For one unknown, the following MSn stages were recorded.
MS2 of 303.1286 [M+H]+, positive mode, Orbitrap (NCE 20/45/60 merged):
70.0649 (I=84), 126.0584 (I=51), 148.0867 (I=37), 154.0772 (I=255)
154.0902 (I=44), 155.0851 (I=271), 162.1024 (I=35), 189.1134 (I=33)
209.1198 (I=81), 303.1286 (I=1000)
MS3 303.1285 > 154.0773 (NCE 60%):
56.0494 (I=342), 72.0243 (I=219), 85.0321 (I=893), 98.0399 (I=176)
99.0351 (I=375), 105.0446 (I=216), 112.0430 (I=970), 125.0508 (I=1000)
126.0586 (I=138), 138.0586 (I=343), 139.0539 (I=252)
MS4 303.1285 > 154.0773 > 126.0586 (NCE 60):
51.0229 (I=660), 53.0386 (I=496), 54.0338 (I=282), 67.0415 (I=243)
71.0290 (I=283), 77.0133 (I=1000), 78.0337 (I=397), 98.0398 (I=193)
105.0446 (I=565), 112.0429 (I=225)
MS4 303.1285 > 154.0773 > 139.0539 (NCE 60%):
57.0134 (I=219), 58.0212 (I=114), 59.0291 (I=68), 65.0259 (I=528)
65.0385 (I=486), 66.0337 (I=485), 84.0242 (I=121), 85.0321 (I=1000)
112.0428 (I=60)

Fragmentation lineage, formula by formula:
C12H20FN4O2S+ -(C5H11NO2S)-> C7H9FN3+ -(CH2N)-> C6H7FN2+
C12H20FN4O2S+ -(C5H11NO2S)-> C7H9FN3+ -(CH3)-> C6H6FN3+
{"formula": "C12H19FN4O2S", "smiles": "c1(N2CCC(N(C)S(C)(=O)=O)C2)ncnc(CC)c1F"}
